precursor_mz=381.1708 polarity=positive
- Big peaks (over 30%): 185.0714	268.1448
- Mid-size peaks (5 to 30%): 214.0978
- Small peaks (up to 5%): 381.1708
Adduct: [M+H]+
Formula: C21H21FN4O2
Fragments: 268.1448 C16H18N3O+; 214.0978 C12H12N3O+; 185.0714 C11H9N2O+
Smiles: Cc1cc(C(=O)N2CCC(Oc3ncccc3F)CC2)nn1-c1ccccc1
Instrument: Bruker timsTOF Pro 2
Collision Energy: 20 eV
Ccs: 194.7
